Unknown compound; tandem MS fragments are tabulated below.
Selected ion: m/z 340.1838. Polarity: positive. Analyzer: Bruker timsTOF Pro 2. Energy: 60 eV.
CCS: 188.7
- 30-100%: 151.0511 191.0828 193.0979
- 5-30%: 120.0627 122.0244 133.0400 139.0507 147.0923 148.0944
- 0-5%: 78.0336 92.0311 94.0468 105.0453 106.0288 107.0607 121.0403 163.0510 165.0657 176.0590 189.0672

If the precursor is [M+H]+, then M = 340.1838 - 1.0073 = 339.1765 Da.
Mass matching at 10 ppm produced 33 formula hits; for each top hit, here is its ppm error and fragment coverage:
C12H21N9O3 -0.6 ppm, 97%
C17H23F2N3O2 +2.0 ppm, 100%
C12H24ClF2N7 +4.6 ppm, 93%
Most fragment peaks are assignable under C17H23F2N3O2, so it is kept (+2.0 ppm, RDBE 7).
Which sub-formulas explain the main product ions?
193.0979 C10H13N2O2+, loss of C7H11F2N
191.0828 C10H11N2O2+, loss of C7H13F2N
151.0511 C7H7N2O2+, loss of C10H17F2N
133.0400 C7H5N2O+, loss of C10H19F2NO
122.0244 C6H4NO2+, loss of C11H20F2N2
Interpreted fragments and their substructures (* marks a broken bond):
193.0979 *OC(=O)c1ccc(N2CCCC2)nc1
191.0828 *OC(=O)c1ccc(N2CCCC2)nc1
122.0244 *OC(=O)c1ccc(*)nc1
Confirmed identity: 1-(2,2-difluoroethyl)piperidin-4-yl 6-(pyrrolidin-1-yl)pyridine-3-carboxylate, C17H23F2N3O2, O=C(OC1CCN(CC(F)F)CC1)c1ccc(N2CCCC2)nc1
